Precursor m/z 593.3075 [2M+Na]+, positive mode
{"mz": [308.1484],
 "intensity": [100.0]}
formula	C15H19N5O
fragments	308.1484 C15H19N5NaO+
instrument	Bruker timsTOF Pro 2
collision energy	40 eV
ccs	245.9
